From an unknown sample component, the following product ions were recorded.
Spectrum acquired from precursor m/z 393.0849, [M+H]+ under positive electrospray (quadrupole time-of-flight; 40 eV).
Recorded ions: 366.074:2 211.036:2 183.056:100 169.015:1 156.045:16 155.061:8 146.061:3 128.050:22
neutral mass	392.0766
precursor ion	C20H17N4OS2+
formula	C20H16N4OS2
smiles	c1(-c2cncnc2)ccccc1C(=O)Nc1nc(-c2ccc(C)s2)c(C)s1
